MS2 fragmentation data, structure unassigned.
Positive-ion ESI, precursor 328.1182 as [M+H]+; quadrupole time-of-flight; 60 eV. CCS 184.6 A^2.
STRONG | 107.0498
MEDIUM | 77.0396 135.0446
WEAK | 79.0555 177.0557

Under [M+H]+, neutral M equals 328.1182 - 1.0073 = 327.1109 Da.
Taking C18H17NO5 from the 55 candidates at 10 ppm (+0.8 ppm error, RDBE 11).
Here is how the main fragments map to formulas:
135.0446 C8H7O2+, loss of C10H11NO3
107.0498 C7H7O+, loss of C11H11NO4
79.0555 C6H7+, loss of C12H11NO5
77.0396 C6H5+, loss of C12H13NO5; phenyl
Candidate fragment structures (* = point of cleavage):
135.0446 *Cc1ccc(C(=O)O)cc1
107.0498 *C(=O)c1ccc(*)cc1
79.0555 *c1ccc(*)cc1
77.0396 *c1ccc(*)cc1
This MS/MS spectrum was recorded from O=C(O)c1ccc(CNC(=O)c2ccc3c(c2)OCCCO3)cc1, which has the formula C18H17NO5.
